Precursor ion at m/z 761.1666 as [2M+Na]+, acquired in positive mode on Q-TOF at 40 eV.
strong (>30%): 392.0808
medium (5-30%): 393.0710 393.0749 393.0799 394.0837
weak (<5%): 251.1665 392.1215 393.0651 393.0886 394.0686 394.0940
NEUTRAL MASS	369.0896
FORMULA	C17H15N5O3S
